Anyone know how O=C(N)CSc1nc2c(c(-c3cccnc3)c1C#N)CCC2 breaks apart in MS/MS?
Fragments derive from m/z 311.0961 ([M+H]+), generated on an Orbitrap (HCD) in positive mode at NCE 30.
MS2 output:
266.076 100
268.091 12
294.071 50
311.097 14
